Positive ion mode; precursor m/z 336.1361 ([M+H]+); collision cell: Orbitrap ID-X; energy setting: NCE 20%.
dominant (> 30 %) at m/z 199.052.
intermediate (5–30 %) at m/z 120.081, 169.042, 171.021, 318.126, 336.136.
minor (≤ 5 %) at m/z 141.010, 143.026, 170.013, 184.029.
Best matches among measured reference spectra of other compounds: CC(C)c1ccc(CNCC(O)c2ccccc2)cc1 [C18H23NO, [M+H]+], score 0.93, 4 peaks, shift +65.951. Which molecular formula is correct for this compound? C18H22ClNO3. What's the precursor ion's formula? C18H23ClNO3+. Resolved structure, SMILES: CCOc1c(CNCC(O)c2ccccc2)cc(Cl)cc1OC.
